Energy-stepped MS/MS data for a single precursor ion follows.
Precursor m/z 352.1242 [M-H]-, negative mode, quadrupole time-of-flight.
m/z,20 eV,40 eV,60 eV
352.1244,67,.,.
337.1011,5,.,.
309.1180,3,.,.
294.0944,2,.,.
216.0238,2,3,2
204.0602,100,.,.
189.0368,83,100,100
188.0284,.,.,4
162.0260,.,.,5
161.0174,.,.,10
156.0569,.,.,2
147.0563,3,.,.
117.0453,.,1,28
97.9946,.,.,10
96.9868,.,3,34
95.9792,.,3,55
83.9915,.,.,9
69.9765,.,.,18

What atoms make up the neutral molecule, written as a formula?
C18H19N5OS
Give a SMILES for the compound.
CSc1cnn(-c2ccccc2)c1NC(=O)NCc1cccc(C)n1
